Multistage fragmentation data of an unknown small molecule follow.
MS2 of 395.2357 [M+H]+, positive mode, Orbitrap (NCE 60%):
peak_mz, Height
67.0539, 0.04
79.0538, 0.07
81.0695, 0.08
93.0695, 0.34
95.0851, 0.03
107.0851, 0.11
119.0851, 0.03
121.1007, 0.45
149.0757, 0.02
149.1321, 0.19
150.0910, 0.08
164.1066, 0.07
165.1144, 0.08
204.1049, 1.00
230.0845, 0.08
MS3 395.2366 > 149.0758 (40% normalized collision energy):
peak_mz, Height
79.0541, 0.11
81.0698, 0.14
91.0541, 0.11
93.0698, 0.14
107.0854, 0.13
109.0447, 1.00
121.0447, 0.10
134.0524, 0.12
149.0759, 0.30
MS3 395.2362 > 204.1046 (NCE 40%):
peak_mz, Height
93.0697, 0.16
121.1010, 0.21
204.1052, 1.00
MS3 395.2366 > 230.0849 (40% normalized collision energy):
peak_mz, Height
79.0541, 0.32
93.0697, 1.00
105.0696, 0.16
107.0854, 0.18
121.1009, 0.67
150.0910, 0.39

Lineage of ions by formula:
C21H35N2O3S+ -(C12H17NO)-> C9H18NO2S+
C21H35N2O3S+ -(C11H19N)-> C10H16NO3S+
Give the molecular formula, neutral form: C21H34N2O3S
Top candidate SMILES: O=C(NCC12CC3CC(CC(C3)C1)C2)N1CCC2(CC1)CCS(=O)(=O)CC2
